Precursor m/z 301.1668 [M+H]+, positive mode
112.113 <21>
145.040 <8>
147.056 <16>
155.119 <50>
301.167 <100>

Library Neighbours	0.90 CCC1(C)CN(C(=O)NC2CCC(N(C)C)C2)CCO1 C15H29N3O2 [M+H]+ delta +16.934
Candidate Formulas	C13H21FN4O3 (-0.8 ppm), C8H22ClFN8O (+2.0 ppm), C16H20N4O2 (+3.0 ppm), C16H28OS2 (+4.6 ppm), C13H24ClF3N2 (+5.0 ppm); 25 CHNOPSFCl formulas within 10 ppm
Formula	C16H20N4O2
Groups	amide, secondary amine, benzene ring, piperidine, pyrimidine
Smiles	[nH]1c(C(=O)NCCC2CCNCC2)nc2ccccc2c1=O
Instrument	Bruker timsTOF Pro 2
Collision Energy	20/40/60 eV combined
Ccs	170.4
